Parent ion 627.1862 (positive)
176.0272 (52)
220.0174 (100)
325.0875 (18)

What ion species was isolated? [2M+Na]+. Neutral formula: C17H18O3S. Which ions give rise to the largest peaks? 325.0875 C17H18NaO3S+, 220.0174 C9H9NaO3S+, 176.0272 C8H9NaOS+. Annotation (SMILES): Cc1ccc(CS(=O)Cc2cccc3c2OCCO3)cc1. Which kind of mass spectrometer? Bruker timsTOF Pro 2. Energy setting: 60 eV. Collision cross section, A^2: 236.2.
